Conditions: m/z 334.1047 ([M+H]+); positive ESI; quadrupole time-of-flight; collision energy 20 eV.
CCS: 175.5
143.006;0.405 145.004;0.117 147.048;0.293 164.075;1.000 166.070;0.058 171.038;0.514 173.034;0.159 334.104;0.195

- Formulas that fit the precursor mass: C15H21ClFNO2S (+2.6 ppm), C20H15NO4 (-8.1 ppm), C9H20FN3O7S (-9.5 ppm); 70 CHNOPSFCl formulas within 10 ppm
- Suggest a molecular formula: C15H21ClFNO2S
- Assign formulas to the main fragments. 171.038 C9H9ClF+, 164.075 C6H14NO2S+, 147.048 C6H11O2S+, 143.006 C7H5ClF+
- Elucidated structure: CCC(NCC1CCS(=O)(=O)CC1)c1cccc(Cl)c1F
- Compound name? 4-({[1-(3-chloro-2-fluorophenyl)propyl]amino}methyl)-1lambda6-thiane-1,1-dione
